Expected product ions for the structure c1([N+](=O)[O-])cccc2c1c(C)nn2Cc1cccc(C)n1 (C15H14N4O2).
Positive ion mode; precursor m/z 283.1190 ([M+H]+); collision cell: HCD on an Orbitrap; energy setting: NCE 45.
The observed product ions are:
Dominant, over 30%: 79.0540,106.0650 [C7H8N+],107.0728 [C7H9N+],124.0755
Intermediate, 5 to 30%: 94.0650 [C6H8N+],142.0511,144.0681 [C9H8N2+],237.1262 [C15H15N3+],283.1197 [C15H15N4O2+]
Minor, up to 5%: 77.0384 [C6H5+],95.0488,131.0602 [C8H7N2+],142.0861,190.0614 [C9H8N3O2+],236.1184 [C15H14N3+]
